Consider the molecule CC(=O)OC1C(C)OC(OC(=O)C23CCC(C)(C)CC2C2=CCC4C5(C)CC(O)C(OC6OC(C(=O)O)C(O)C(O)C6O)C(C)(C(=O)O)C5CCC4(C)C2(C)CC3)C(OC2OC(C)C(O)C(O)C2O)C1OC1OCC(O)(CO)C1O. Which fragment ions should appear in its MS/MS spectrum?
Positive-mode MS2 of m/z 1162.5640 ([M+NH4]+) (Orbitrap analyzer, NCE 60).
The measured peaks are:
strong (>30%): 71.049 83.049 85.028 111.044
